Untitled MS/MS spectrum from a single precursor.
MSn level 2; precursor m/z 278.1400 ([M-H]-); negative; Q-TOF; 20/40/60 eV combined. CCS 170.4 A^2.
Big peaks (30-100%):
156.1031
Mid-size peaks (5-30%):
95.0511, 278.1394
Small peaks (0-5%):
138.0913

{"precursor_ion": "C15H20NO4-", "formula": "C15H21NO4", "groups": "carboxylic acid, amide, piperidine, furan", "smiles": "O=C(O)CCC1CCCCN1C(=O)CCc1ccco1"}
